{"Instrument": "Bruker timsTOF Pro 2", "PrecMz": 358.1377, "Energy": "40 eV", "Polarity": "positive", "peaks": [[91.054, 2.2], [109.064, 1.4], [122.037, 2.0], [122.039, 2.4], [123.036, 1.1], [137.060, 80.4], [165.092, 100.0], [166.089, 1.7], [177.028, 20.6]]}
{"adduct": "[M+H]+", "neutral_mass": "357.1300", "precursor_ion": "C16H19F3N3O3+", "fragments": "177.028 C6H4F3N2O+, 165.092 C10H13O2+", "diagnostic_ions": "91.054 = benzyl/tropylium", "formula": "C16H18F3N3O3", "rdbe": "8", "groups": "amide, methoxy, benzene ring, pyrazole, trifluoromethyl", "name": "N-[(3-ethoxy-4-methoxyphenyl)methyl]-1-(2,2,2-trifluoroethyl)-1H-pyrazole-4-carboxamide", "smiles": "c1(C(=O)NCc2ccc(OC)c(OCC)c2)cnn(CC(F)(F)F)c1"}
